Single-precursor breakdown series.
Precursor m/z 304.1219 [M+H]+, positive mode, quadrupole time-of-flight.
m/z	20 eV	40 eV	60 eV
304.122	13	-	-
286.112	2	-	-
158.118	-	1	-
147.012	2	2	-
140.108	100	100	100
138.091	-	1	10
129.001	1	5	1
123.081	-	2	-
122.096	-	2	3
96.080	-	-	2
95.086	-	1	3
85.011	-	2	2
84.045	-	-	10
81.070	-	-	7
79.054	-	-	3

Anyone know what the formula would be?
C13H21NO5S
Translate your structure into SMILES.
O=C(O)CCC1CCCCN1C(=O)C1CCS(=O)(=O)C1
